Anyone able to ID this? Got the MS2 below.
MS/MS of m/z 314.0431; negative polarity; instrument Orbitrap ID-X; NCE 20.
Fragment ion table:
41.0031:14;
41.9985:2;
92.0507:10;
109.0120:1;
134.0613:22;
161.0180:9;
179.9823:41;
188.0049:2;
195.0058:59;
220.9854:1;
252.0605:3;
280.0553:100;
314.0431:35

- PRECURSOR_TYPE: [M-H]-
- State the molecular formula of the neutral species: C15H13N3OS2
- In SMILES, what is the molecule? O=C(CSCc1ccc2nsnc2c1)Nc1ccccc1
- Best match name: 2-[(2,1,3-benzothiadiazol-5-ylmethyl)sulfanyl]-N-phenylacetamide
